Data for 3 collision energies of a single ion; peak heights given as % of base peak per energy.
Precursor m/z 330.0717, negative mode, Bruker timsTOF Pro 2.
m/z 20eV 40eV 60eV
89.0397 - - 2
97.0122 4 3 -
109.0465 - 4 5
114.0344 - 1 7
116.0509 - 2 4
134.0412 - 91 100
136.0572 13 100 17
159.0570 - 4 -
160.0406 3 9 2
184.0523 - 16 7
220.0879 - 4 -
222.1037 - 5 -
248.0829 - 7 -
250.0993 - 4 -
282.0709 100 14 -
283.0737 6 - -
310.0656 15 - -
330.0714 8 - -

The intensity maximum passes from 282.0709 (C15H12N3OS-) at low energy to 134.0412 (C8H5FN-) at high energy.
1. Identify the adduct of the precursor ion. [M-H]-
2. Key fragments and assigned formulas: 310.0656 C16H12N3O2S-; 282.0709 C15H12N3OS-; 136.0572 C8H7FN-; 134.0412 C8H5FN-
3. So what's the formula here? C16H14FN3O2S
4. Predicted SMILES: O=C(Nc1nc(C2CC2)cs1)C(=O)N1CCc2cccc(F)c21
